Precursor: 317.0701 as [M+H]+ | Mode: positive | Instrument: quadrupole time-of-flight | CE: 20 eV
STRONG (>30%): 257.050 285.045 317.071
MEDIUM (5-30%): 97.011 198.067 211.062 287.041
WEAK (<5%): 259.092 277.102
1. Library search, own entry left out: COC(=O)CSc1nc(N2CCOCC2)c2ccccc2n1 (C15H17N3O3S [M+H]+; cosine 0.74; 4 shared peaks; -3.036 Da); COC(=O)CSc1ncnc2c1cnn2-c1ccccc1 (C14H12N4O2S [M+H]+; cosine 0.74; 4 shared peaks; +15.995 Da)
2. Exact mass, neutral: 316.0630
3. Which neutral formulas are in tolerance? C14H12N4O3S (-0.6 ppm), C12H19Cl2FO4 (-5.1 ppm), C11H19ClF2N2S2 (-5.7 ppm), C8H14F2N4O5S (-7.8 ppm); 75 CHNOPSFCl formulas within 10 ppm
4. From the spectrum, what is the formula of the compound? C14H12N4O3S
5. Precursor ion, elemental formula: C14H13N4O3S+
6. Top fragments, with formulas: 285.045 C13H9N4O2S+; 257.050 C12H9N4OS+; 211.062 C11H7N4O+
7. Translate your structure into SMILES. COC(=O)CSc1nc2c(cnn2-c2ccccc2)c(=O)[nH]1
8. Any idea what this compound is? methyl 2-({4-oxo-1-phenyl-1H,4H,5H-pyrazolo[3,4-d]pyrimidin-6-yl}sulfanyl)acetate
